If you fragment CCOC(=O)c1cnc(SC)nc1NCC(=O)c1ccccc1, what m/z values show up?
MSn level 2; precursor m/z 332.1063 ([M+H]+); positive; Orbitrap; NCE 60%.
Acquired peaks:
# ABUNDANT, >30%
91.054	105.033	168.023
# LESS ABUNDANT, 5-30%
74.006	95.024	95.049	119.049	140.028	169.007	200.040	227.051	242.075
